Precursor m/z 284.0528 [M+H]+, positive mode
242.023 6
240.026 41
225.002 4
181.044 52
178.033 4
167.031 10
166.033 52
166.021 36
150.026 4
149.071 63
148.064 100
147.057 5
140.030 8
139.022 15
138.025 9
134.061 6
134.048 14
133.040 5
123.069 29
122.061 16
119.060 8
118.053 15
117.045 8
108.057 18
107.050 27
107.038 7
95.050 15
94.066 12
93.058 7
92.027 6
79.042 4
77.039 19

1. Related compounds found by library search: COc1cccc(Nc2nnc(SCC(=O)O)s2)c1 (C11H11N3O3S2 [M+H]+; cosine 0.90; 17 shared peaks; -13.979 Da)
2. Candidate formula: C11H13N3O2S2
3. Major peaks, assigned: 240.026 C9H10N3OS2+; 123.069 C7H9NO+; 122.061 C7H8NO+; 107.050 C7H7O+; 77.039 C6H5+
4. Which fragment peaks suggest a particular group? 77.039 = phenyl
5. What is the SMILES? COc1cccc(Nc2nnc(SCCO)s2)c1
6. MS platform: Bruker timsTOF Pro 2
7. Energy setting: 40 eV
8. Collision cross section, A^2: 163.7
